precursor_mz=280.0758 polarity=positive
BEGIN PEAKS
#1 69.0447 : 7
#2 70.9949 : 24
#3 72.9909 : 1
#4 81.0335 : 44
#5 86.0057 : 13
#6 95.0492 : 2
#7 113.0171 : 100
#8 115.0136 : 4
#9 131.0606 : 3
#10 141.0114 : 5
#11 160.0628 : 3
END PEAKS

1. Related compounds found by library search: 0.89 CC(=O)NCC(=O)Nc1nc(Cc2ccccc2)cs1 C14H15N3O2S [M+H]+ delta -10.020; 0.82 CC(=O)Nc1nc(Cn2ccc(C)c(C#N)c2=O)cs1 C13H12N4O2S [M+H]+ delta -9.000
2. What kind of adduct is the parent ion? [M+H]+
3. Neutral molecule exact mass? 279.0678
4. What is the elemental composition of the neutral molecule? C12H13N3O3S
5. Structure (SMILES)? NC(=O)Cc1csc(NC(=O)CCc2ccco2)n1
6. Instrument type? Bruker timsTOF Pro 2
7. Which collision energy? 60 eV
8. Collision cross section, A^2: 158.3
